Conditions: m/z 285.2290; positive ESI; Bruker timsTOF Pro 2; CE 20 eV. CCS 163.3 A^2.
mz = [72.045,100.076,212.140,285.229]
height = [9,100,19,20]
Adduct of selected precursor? [M+H]+. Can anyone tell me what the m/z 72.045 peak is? C3H6NO+. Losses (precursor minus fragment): C4H11N (diethylamine) to 212.140. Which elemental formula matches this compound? C14H28N4O2. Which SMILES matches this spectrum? CCN(CC)C(=O)N1CCN(C(=O)N(CC)CC)CC1.
